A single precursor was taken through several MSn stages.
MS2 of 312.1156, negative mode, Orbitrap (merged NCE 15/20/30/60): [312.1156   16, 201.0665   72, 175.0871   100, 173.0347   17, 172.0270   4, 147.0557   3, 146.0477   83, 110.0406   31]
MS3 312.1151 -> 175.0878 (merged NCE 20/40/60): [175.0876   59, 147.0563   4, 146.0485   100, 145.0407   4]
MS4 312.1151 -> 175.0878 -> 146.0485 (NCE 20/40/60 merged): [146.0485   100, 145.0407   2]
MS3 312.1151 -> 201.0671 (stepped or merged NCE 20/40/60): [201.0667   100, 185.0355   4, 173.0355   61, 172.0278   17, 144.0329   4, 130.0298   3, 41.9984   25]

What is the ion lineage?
C17H15FN3O2- -(C7H4FNO)-> C10H11N2O- -(C2H5)-> C8H6N2O-
C17H15FN3O2- -(C6H6FN)-> C11H9N2O2-
How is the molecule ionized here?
[M-H]-
What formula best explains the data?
C17H16FN3O2
Identify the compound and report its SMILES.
CCN1C(=O)Cc2cc(NC(=O)Nc3ccc(F)cc3)ccc21
